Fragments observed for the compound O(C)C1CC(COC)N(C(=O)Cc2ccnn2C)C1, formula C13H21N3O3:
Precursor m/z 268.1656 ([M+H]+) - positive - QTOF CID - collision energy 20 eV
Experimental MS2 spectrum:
<peaks>
82.0656  35 = C5H8N+
95.0605  30 = C5H7N2+
114.0920  184 = C6H12NO+
123.0557  36 = C6H7N2O+
146.1185  143 = C7H16NO2+
176.1188  56 = C10H14N3+
195.1003  22
204.1143  100 = C11H14N3O+
236.1404  1000 = C12H18N3O2+
268.1668  777 = C13H22N3O3+
</peaks>
Collision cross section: 163.7
